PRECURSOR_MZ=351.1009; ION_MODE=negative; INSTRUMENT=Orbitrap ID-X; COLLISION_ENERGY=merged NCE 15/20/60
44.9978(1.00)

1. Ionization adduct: [M+HCOO]-
2. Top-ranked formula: C15H18N2O3S
3. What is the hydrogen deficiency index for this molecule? 8
4. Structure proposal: CC(C)CS(=O)(=O)C1CN(C(=O)c2ccc(C#N)cc2)C1
